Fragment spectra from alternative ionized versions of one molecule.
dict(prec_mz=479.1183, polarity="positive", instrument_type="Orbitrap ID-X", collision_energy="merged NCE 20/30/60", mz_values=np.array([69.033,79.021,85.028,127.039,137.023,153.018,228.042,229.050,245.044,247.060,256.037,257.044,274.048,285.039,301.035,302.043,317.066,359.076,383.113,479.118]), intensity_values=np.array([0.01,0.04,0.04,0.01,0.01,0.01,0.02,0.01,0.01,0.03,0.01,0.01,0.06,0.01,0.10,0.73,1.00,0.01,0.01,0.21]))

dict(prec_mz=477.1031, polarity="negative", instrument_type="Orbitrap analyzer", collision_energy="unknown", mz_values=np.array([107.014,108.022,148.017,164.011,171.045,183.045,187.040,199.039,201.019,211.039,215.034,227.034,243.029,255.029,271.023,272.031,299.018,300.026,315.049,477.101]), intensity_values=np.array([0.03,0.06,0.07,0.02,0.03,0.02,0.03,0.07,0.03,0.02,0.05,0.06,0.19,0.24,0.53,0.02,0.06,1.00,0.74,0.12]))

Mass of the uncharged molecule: 478.1110 from 479.1183 as [M+H]+; 478.1104 from 477.1031 as [M-H]-.
Q: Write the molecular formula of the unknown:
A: C22H22O12
Q: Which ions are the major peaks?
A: from the [M-H]- precursor, 315.049 C16H11O7-, 300.026 C15H8O7-, 271.023 C14H7O6-, 255.029 C14H7O5-, 148.017 C8H4O3-
Q: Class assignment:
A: Phenylpropanoids and polyketides > Flavonoids > Flavonoid glycosides
Q: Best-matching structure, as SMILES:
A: COc1c(-c2ccc(O)c(OC3OC(CO)C(O)C(O)C3O)c2)oc2cc(O)cc(O)c2c1=O
